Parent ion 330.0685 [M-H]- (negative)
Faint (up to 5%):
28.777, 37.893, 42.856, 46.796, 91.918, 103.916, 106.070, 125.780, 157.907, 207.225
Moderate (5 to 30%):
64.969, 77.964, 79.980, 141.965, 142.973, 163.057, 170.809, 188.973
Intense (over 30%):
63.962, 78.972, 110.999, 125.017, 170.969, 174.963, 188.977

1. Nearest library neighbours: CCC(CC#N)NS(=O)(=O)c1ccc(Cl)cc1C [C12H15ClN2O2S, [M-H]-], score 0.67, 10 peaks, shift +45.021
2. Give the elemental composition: C13H18ClN3O3S
3. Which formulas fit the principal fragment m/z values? 188.977 C7H6ClO2S-, 174.963 C6H4ClO2S-, 170.969 C7H4ClOS-, 141.965 C6H3ClS-, 125.017 C7H6Cl-, 110.999 C6H4Cl-, 79.980 H2NO2S-, 63.962 O2S-
4. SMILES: Cc1cc(Cl)ccc1S(=O)(=O)NCC1CCN(C(N)=O)C1
5. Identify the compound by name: 3-[(4-chloro-2-methylbenzenesulfonamido)methyl]pyrrolidine-1-carboxamide
6. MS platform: Bruker timsTOF Pro 2
7. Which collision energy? 60 eV
8. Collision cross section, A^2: 182.7
